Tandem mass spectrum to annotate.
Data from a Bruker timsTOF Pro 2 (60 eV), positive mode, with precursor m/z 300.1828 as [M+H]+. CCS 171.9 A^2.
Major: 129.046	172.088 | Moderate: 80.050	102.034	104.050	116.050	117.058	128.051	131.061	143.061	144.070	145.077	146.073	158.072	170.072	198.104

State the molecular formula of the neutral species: C16H21N5O. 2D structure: CNC(=O)CCN1CCN(c2nncc3ccccc23)CC1.
